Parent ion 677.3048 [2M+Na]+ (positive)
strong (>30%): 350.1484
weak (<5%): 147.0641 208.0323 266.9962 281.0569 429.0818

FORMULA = C18H21N3O3
FRAGMENTS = 350.1484 C18H21N3NaO3+
INSTRUMENT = Bruker timsTOF Pro 2
COLLISION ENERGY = stepped 20/40/60 eV
CCS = 243.3
